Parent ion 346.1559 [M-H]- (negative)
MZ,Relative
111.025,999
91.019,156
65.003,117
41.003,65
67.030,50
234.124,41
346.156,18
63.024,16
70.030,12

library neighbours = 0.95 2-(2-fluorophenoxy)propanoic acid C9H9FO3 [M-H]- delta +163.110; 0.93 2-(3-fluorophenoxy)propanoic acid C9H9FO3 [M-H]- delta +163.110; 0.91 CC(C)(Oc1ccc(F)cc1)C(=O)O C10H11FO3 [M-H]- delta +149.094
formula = C18H22FN3O3
fragments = 111.025 C6H4FO-, 91.019 C6H3O-, 65.003 C4HO-
smiles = O=C(CCOc1ccccc1F)NC1CC(Cn2ccnc2)CC1O
instrument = Orbitrap ID-X, MSn scans merged into one pseudo-MS2
collision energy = stepped or merged NCE 15/20/40/60
